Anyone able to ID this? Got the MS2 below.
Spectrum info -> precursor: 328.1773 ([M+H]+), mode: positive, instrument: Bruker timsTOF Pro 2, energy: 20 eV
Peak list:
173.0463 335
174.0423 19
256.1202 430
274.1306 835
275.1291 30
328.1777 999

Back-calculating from [M+H]+, 328.1773 - 1.0073 yields a neutral mass of 327.1700 Da.
Taking C17H21N5O2 from the 30 candidates at 10 ppm (+1.5 ppm error, RDBE 10).
Taking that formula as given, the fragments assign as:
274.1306 C13H16N5O2+, loss of C4H6
256.1202 C13H14N5O+, loss of C4H8O
173.0463 C8H5N4O+, loss of C9H17NO
Portions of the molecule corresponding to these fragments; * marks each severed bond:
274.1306 *OC1CCN(C(=O)c2ccc(-n3cncn3)nc2)CC1
256.1202 *C1CCN(C(=O)c2ccc(-n3cncn3)nc2)CC1
173.0463 *C(=O)c1ccc(-n2cncn2)nc1
We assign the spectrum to 5-[4-(cyclopropylmethoxy)piperidine-1-carbonyl]-2-(1H-1,2,4-triazol-1-yl)pyridine, formula C17H21N5O2, SMILES O=C(c1ccc(-n2cncn2)nc1)N1CCC(OCC2CC2)CC1.
